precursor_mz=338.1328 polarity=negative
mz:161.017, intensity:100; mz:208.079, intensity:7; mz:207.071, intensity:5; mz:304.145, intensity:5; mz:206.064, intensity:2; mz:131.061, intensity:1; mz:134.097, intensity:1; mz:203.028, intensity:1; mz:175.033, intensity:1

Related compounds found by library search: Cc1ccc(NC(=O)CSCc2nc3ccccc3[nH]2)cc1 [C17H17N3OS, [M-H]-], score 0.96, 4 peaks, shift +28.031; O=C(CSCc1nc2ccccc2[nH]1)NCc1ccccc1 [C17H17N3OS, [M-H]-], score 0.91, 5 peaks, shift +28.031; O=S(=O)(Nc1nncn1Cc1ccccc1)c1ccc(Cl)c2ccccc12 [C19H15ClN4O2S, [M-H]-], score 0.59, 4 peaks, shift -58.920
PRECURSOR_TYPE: [M-H]-
Candidate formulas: C19H21N3OS (-1.3 ppm), C14H21F4N3S (+2.5 ppm), C15H24ClF2NO3 (-3.5 ppm); 25 CHNOPSFCl formulas within 5 ppm
Formula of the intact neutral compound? C19H21N3OS
Annotated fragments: 208.079 C11H14NOS-, 207.071 C11H13NOS-, 161.017 C8H5N2S-
functional_groups: amide, thioether, benzene ring, imidazole
Putative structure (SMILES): Cc1cc(C)c(NC(=O)CSCc2nc3ccccc3[nH]2)c(C)c1
Instrument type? Orbitrap ID-X
CE: NCE 30
